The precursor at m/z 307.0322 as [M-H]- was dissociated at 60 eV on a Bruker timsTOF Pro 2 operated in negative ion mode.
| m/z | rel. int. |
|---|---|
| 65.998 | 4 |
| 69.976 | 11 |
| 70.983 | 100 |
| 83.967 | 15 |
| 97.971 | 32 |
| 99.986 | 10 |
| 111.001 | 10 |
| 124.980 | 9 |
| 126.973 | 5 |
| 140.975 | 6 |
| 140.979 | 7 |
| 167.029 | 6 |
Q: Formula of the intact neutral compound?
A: C14H13ClN2O2S
Q: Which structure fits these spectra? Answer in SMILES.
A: O=C(c1csc(=O)[nH]1)N1CCCC1c1ccccc1Cl
Q: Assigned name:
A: 4-[2-(2-chlorophenyl)pyrrolidine-1-carbonyl]-2,3-dihydro-1,3-thiazol-2-one
